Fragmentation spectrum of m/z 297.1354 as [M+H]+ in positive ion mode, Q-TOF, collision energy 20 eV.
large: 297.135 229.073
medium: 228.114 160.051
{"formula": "C16H16N4O2", "smiles": "O=C(Nc1nc2ccccc2n1C1CCCC1)c1ccon1"}
